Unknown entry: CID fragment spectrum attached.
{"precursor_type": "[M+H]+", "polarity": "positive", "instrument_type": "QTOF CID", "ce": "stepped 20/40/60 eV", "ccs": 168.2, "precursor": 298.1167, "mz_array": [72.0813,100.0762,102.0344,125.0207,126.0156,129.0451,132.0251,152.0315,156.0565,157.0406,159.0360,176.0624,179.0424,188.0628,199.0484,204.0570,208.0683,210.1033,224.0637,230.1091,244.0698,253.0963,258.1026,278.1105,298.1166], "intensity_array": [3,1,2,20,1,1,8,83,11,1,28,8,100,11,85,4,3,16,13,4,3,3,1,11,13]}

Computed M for [M+H]+: 298.1167 - 1.0073 = 297.1094
The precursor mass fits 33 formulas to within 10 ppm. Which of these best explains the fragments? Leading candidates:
C9H20FN5OS2 +0.3 ppm, 80%
C14H14F3N3O +1.8 ppm, 96%
C8H16FN5O6 +3.2 ppm, 83%
C17H13F2N3 +5.6 ppm, 78%
No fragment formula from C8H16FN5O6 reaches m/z 204.0570, yet C14H14F3N3O explains it as C10H7FN3O+.
With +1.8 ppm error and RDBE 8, C14H14F3N3O fits the fragments better than the alternatives.
Peak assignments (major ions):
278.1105 C14H14F2N3O+, loss of hydrogen fluoride (FH)
230.1091 C13H13FN3+, loss of CH2F2O
224.0637 C10H8F2N3O+, loss of C4H7F
204.0570 C10H7FN3O+, loss of C4H8F2
199.0484 C9H6F3N2+, loss of C5H9NO
Putative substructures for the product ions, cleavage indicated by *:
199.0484 *CNc1ccc(C(F)(F)F)c(C#N)c1
Confirmed: N#Cc1cc(NCC(=O)NCC2CC2)ccc1C(F)(F)F (C14H14F3N3O).
